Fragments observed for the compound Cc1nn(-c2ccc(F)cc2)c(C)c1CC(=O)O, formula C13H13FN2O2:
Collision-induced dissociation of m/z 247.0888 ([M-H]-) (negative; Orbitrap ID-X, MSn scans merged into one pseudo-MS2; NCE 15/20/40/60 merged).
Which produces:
+++, above 30% of base peak: 41.9984,85.0294,92.0505,109.0771,117.0458,135.0563,160.0766,201.0831,203.0823,203.0990
++, 5-30%: 84.0455,179.0824
